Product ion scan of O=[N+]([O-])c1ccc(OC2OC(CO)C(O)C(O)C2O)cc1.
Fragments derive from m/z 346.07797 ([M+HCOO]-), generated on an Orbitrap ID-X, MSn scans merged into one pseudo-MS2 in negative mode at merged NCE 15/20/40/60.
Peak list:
Mz = [44.99778, 45.99325, 92.02668, 108.02151, 138.01943]
rel = [8, 16, 5, 49, 100]
ion = ["CHO2-", "NO2-", "C6H4O-", "C6H4O2-", "C6H4NO3-"]
